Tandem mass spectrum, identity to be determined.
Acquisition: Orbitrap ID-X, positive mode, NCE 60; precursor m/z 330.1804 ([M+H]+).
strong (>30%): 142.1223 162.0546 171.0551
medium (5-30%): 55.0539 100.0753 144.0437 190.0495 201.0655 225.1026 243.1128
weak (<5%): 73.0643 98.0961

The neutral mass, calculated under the [M+H]+ assumption, is 330.1804 - 1.0073 = 329.1731 Da.
18 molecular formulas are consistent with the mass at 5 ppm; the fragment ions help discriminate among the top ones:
C13H24ClN7O +0.1 ppm, 80%
C12H24N7O2P +0.6 ppm, 73%
C18H23N3O3 -2.5 ppm, 100%
C11H23N9OS -4.6 ppm, 78%
Fragments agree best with C18H23N3O3, which has 9 rings plus double bonds and a -2.5 ppm error.
Given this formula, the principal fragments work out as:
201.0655 C11H9N2O2+, loss of C7H15NO
171.0551 C10H7N2O+, loss of C8H17NO2
142.1223 C8H16NO+, loss of C10H8N2O2
100.0753 C5H10NO+, loss of C13H14N2O2; methylene-morpholinium
55.0539 C4H7+, loss of C14H17N3O3
Which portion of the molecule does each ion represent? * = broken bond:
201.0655 *CNC(=O)c1cc(=O)c2ccccc2[nH]1
142.1223 *CCCCN1CCOCC1
100.0753 *CN1CCOCC1
55.0539 *CCCC*
Taken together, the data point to O=C(NCCCCN1CCOCC1)c1cc(=O)c2ccccc2[nH]1 (C18H23N3O3).
